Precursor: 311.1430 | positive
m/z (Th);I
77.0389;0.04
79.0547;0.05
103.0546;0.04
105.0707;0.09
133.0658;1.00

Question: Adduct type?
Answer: [M+H]+
Question: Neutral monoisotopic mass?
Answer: 310.1351
Question: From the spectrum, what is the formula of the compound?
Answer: C15H22N2O3S
Question: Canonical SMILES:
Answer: CCNS(=O)(=O)C1CCN(Cc2ccc3c(c2)CCO3)C1
Question: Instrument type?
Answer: Bruker timsTOF Pro 2
Question: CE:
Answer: 20/40/60 eV combined
Question: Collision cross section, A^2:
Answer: 172.1
